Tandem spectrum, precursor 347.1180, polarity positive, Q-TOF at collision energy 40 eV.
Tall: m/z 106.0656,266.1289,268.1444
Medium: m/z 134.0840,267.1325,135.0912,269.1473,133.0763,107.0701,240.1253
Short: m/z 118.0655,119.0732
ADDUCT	[M+H]+
FORMULA	C16H18N4O3S
SMILES	O=S(N)(=O)N1CCc2ccc(NC(=O)CCc3ccncc3)cc21
